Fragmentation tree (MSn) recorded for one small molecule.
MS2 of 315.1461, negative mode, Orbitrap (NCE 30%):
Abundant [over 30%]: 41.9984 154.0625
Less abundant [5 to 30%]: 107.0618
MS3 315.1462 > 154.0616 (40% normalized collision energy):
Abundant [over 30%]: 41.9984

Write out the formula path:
C16H19N4O3- -(C10H11NO)-> C6H8N3O2-
Adduct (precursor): [M-H]-. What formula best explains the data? C16H20N4O3. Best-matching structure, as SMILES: c1(CC)ccc(NC(=O)NCc2cn(C)c(=O)[nH]c2=O)cc1C.
